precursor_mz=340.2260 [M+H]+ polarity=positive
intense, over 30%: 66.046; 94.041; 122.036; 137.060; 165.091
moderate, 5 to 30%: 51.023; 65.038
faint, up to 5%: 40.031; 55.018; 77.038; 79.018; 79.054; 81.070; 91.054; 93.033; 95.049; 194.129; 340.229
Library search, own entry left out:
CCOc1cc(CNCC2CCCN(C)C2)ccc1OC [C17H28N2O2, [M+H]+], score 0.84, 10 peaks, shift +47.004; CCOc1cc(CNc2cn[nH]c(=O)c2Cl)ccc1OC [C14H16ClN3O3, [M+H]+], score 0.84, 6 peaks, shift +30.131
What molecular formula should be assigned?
C22H29NO2
Which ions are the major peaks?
165.091 C10H13O2+; 137.060 C8H9O2+; 122.036 C7H6O2+; 94.041 C6H6O+; 77.038 C6H5+; 66.046 C5H6+; 65.038 C5H5+
Propose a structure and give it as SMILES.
CCOc1ccc(CNCC2(c3ccccc3)CCCC2)cc1OC
Instrument:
Orbitrap ID-X, MSn scans merged into one pseudo-MS2
Collision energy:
merged NCE 15/20/40/60
